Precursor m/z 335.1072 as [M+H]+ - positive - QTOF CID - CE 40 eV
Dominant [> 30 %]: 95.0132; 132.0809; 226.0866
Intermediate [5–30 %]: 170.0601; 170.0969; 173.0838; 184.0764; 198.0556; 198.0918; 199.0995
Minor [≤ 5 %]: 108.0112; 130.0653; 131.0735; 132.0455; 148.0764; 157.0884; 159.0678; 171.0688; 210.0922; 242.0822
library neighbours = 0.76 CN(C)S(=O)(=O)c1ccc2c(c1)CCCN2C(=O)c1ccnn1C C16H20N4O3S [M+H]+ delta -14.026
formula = C16H18N2O4S
fragments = 226.0866 C14H12NO2+; 132.0809 C9H10N+; 95.0132 C5H3O2+
smiles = CN(C)S(=O)(=O)c1ccc2c(c1)CCCN2C(=O)c1ccco1
